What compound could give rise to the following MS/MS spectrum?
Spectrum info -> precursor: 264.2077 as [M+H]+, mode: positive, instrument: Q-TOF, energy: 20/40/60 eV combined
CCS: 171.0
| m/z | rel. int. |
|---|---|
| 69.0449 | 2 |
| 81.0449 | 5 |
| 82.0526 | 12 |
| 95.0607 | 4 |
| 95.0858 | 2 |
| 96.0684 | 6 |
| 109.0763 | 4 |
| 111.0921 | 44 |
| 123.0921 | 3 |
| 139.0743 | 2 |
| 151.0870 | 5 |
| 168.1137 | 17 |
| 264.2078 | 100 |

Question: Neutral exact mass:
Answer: 263.1998
Question: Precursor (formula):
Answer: C15H26N3O+
Question: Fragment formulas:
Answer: 168.1137 C8H14N3O+, 151.0870 C8H11N2O+, 111.0921 C6H11N2+, 96.0684 C5H8N2+, 82.0526 C4H6N2+
Question: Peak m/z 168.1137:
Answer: C8H14N3O+
Question: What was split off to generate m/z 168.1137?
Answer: C7H12
Question: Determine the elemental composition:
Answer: C15H25N3O
Question: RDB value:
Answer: 5
Question: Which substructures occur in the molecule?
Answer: amide, imidazole
Question: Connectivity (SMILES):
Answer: c1cn(CC(=O)NC2CCCCCC2)c(CCC)n1
Question: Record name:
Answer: N-cycloheptyl-2-(2-propyl-1H-imidazol-1-yl)acetamide
